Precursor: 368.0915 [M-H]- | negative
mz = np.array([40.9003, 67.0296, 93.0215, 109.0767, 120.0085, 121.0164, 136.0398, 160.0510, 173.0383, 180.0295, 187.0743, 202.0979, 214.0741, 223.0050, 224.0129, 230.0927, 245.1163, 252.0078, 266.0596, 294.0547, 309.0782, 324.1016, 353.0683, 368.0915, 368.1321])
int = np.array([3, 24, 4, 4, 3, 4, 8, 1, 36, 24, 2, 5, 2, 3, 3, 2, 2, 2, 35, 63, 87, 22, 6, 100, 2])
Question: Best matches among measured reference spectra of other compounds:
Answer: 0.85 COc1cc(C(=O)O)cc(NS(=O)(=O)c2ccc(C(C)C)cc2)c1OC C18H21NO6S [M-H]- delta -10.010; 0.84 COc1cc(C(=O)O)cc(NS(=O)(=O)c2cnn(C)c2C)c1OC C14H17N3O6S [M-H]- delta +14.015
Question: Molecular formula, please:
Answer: C15H19N3O6S
Question: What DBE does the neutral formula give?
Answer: 8
Question: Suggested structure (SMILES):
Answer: COc1cc(C(=O)O)cc(NS(=O)(=O)c2cnn(C(C)C)c2)c1OC
Question: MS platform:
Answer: Orbitrap ID-X
Question: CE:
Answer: NCE 20/30/60 merged
